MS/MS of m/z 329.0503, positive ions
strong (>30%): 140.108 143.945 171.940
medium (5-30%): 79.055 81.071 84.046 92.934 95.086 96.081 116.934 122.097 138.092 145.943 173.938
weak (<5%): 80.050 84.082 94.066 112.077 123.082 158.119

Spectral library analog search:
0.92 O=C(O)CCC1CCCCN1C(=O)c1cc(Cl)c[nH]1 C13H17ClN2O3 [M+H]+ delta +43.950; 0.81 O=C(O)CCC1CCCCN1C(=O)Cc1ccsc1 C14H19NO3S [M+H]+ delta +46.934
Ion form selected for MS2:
[M+H]+
What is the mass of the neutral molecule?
328.0423
Elemental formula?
C13H17BrN2O3
Annotated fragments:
171.940 C5H3BrNO+, 143.945 C4H3BrN+, 140.108 C8H14NO+
Unsaturation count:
6
Structure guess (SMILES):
O=C(O)CCC1CCCCN1C(=O)c1cc(Br)c[nH]1
Which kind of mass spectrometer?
Bruker timsTOF Pro 2
Collision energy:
60 eV
CCS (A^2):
165.7
